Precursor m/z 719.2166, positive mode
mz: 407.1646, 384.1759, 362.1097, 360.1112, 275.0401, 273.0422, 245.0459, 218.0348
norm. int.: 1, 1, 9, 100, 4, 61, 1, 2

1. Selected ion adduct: [2M+H]+
2. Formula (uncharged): C18H18ClN3O3
3. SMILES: Cc1ccc(NC(=O)c2ccc(Cl)cn2)cc1C(=O)N1CCOCC1
4. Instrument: Bruker timsTOF Pro 2
5. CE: stepped 20/40/60 eV
6. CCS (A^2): 259.9
